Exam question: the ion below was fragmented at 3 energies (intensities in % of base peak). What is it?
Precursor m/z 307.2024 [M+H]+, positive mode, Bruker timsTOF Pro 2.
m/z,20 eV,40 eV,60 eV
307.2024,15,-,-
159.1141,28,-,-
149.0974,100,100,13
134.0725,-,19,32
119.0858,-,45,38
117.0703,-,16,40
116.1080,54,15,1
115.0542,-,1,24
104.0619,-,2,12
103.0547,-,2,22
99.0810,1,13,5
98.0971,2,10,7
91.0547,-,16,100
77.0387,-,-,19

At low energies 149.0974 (C10H13O+) dominates the spectrum; 91.0547 (C7H7+) does so at high energies.
1. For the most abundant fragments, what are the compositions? 159.1141 C7H15N2O2+; 149.0974 C10H13O+; 134.0725 C9H10O+; 119.0858 C9H11+; 117.0703 C9H9+; 116.1080 C6H14NO+; 115.0542 C9H7+; 104.0619 C8H8+
2. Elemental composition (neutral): C17H26N2O3
3. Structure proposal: c1(C)ccc(OC)c(C(C)NC(=O)N2CCCC2(C)CO)c1
